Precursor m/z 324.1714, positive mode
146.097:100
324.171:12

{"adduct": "[M+H]+", "candidate_formulas": "C10H23FN7O2P (+2.0 ppm), C19H21N3O2 (+2.3 ppm), C14H22ClN7 (+5.0 ppm), C16H22F5N (-9.6 ppm); 28 CHNOPSFCl formulas within 10 ppm", "formula": "C19H21N3O2", "smiles": "CNC(=O)c1cccc(NC(=O)CN2c3ccccc3CC2C)c1", "instrument": "Bruker timsTOF Pro 2", "collision_energy": "20 eV", "ccs": "180.7"}
